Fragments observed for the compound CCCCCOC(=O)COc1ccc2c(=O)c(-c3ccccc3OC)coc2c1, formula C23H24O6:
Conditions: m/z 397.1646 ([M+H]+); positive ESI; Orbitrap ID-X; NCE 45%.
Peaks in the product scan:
x:118.0409; intensity:0.08
x:165.0542; intensity:0.08
x:212.0315; intensity:0.07
x:240.0778; intensity:0.08
x:254.1106; intensity:0.06
x:268.0729; intensity:0.13
x:269.0806; intensity:0.19
x:295.0595; intensity:0.12
x:311.0548; intensity:0.04
x:312.0629; intensity:0.15
x:327.0863; intensity:1.00
x:397.1641; intensity:0.07
